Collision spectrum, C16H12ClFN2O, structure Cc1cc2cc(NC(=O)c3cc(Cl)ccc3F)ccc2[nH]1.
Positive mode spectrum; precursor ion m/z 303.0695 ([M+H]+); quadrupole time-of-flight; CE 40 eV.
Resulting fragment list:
103.0548 0.06; 120.0813 0.05; 128.9908 0.14 C6H3ClF+; 130.0657 0.27; 133.0529 0.09; 145.0768 0.10; 146.0841 0.07 C9H10N2+; 148.0763 0.10; 156.0019 0.03 C7H4ClFN+; 156.9863 1.00 C7H3ClFO+; 285.0597 0.08 C16H11ClFN2+
